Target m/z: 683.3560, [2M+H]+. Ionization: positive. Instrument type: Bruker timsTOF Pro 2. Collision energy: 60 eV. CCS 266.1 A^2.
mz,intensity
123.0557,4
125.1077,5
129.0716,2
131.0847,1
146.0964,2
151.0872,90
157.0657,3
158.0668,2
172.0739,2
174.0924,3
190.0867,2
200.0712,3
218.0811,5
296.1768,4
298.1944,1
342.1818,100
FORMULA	C19H23N3O3
SMILES	CCn1nc(C)c(C(=O)N2CCC(C(=O)O)(c3ccccc3)C2)c1C
NAME	1-(1-ethyl-3,5-dimethyl-1H-pyrazole-4-carbonyl)-3-phenylpyrrolidine-3-carboxylic acid
